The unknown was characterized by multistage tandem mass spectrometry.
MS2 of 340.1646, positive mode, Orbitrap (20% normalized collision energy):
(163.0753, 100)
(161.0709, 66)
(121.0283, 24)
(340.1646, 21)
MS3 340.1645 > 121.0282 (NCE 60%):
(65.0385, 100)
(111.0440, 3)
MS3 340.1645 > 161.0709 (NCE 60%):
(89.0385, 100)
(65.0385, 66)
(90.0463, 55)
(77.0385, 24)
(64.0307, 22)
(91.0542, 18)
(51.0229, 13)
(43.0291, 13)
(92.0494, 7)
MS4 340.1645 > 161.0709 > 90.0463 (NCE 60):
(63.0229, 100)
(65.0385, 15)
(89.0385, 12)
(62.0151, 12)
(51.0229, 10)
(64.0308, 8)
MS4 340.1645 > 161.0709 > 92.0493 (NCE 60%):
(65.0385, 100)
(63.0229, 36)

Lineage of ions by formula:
C19H22N3O3+ -(C12H17N3O)-> C7H5O2+
C19H22N3O3+ -(C10H13NO2)-> C9H9N2O+ -(C2H3N2O)-> C7H6+
C19H22N3O3+ -(C10H13NO2)-> C9H9N2O+ -(C3H3NO)-> C6H6N+
- How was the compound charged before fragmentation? [M+H]+
- Molecular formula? C19H21N3O3
- Any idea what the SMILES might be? CC(C)Oc1ccc(C(=O)NCc2cc(-c3ccco3)n(C)n2)cc1
